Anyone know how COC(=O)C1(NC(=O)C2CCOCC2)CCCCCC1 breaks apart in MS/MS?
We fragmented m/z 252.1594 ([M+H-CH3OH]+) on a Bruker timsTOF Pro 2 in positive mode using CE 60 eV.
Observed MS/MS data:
[67.0551] 0.17 C5H7+
[70.0656] 0.04 C4H8N+
[91.0534] 0.06 C7H7+
[95.0860] 0.15 C7H11+
[112.1132] 1.00 C7H14N+
Collision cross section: 154.7
